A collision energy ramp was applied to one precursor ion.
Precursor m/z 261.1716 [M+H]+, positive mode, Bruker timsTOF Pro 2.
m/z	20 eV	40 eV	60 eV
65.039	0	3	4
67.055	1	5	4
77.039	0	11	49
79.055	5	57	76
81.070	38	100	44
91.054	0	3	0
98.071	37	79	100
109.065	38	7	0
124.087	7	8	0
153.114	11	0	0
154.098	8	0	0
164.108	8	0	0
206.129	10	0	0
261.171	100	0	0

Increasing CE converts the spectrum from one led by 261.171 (C14H21N4O+) to one led by 98.071 (C4H8N3+).
Which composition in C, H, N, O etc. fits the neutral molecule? C14H20N4O. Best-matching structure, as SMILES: Cc1nc(C)n(C2CN(C(=O)C3CC3C3CC3)C2)n1.
